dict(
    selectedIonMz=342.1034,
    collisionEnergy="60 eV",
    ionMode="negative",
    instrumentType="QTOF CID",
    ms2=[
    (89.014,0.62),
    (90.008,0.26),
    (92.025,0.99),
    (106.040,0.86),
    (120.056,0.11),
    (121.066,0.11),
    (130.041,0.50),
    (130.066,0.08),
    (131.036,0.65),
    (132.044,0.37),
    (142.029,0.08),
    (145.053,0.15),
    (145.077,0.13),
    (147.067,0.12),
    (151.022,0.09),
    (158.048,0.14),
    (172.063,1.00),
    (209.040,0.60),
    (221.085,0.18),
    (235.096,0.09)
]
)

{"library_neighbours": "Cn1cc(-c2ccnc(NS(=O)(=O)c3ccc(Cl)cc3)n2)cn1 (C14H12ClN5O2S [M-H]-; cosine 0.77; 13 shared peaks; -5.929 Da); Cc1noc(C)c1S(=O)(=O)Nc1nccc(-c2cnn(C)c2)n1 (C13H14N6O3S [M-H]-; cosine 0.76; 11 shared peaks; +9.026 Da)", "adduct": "[M-H]-", "candidate_formulas": "C10H16F3N5O5 (+0.9 ppm), C16H17N5O2S (+1.1 ppm), C13H16ClF2N7 (-5.0 ppm), C10H19F2N5O4S (-5.6 ppm); 69 CHNOPSFCl formulas within 10 ppm", "formula": "C16H17N5O2S", "precursor_ion": "C16H16N5O2S-", "groups": "sulfonamide, benzene ring, pyrazole, pyrimidine", "smiles": "Cc1ccc(C)c(S(=O)(=O)Nc2nccc(-c3cnn(C)c3)n2)c1"}
